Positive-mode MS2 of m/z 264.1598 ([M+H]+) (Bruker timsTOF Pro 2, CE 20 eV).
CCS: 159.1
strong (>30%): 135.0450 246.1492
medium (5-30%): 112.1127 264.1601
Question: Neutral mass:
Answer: 263.1521
Question: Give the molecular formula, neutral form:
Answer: C15H21NO3
Question: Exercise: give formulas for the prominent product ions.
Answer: 246.1492 C15H20NO2+; 135.0450 C8H7O2+; 112.1127 C7H14N+
Question: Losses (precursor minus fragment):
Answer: H2O (water) to 246.1492
Question: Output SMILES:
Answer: OC(C)C1CCCCN1C(=O)c1ccc(OC)cc1
Question: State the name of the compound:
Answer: 1-[1-(4-methoxybenzoyl)piperidin-2-yl]ethan-1-ol
